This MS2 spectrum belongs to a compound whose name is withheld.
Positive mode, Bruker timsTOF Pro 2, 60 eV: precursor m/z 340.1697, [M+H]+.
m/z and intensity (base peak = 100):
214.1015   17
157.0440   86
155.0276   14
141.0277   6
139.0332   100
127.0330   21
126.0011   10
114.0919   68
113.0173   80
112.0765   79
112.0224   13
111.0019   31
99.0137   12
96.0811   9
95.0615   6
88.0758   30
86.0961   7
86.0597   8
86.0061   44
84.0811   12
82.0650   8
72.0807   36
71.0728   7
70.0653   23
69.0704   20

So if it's [M+H]+, the molecule itself is 340.1697 - 1.0073 = 339.1624 Da.
formula_candidates=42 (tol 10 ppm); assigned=C16H25N3O3S; error=+2.2 ppm; rdbe=6
Interpreting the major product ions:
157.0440 C6H9N2OS+, loss of C10H17NO2
139.0332 C6H7N2S+, loss of C10H19NO3
114.0919 C6H12NO+, loss of C10H14N2O2S
113.0173 C4H5N2S+, loss of C12H21NO3
112.0765 C6H10NO+, loss of C10H16N2O2S
Structural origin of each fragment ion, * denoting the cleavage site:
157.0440 *CC(=O)N(C*)c1nccs1
114.0919 *CC1CN(C)CCO1
113.0173 *CN(*)c1nccs1
112.0765 *CC1CN(C)CCO1
Assigned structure CN1CCOC(CN(C(=O)COC2CCCC2)c2nccs2)C1; molecular formula C16H25N3O3S.
